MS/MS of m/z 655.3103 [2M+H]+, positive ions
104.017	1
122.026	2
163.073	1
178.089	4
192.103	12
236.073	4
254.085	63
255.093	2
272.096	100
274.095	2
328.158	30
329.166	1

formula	C16H25NO4S
groups	amide; sulfone; benzene ring
smiles	Cc1cccc(C)c1OCC(=O)NCCS(=O)(=O)C(C)(C)C
instrument	Bruker timsTOF Pro 2
collision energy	40 eV
ccs	246.2
